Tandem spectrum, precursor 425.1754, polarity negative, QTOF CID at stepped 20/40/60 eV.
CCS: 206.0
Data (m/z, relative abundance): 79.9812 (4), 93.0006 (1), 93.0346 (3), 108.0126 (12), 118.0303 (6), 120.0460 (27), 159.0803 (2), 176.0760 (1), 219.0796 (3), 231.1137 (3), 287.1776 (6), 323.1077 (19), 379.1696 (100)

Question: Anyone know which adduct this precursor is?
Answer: [M+HCOO]-
Question: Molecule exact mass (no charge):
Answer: 380.1770
Question: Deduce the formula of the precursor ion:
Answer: C20H29N2O6S-
Question: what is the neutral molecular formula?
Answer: C19H28N2O4S
Question: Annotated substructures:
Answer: amide; sulfonamide; benzene ring; piperidine
Question: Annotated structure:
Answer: CCS(=O)(=O)N1CCC(C(=O)NC2CC(C)(C)Oc3ccccc32)CC1
Question: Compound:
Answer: N-(2,2-dimethyl-3,4-dihydro-2H-1-benzopyran-4-yl)-1-(ethanesulfonyl)piperidine-4-carboxamide
